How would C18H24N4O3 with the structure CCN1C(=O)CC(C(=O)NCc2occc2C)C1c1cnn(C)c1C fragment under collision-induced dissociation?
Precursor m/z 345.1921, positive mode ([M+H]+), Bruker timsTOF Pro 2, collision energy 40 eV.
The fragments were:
94.0651 [5] [C6H8N+] 95.0495 [100] [C6H7O+] 107.0606 [3] [C6H7N2+] 108.0807 [3] [C7H10N+] 109.0765 [12] [C6H9N2+] 110.0606 [3] [C6H8NO+] 112.0763 [10] [C6H10NO+] 133.0767 [17] [C8H9N2+] 135.0922 [93] [C8H11N2+] 137.1076 [3] [C8H13N2+] 149.0713 [15] [C8H9N2O+] 152.1189 [18] [C8H14N3+] 161.0715 [47] [C9H9N2O+] 163.0871 [36] [C9H11N2O+] 206.1300 [41] [C11H16N3O+] 208.1448 [4] [C11H18N3O+] 234.1249 [15] [C12H16N3O2+]
Collision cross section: 185.1
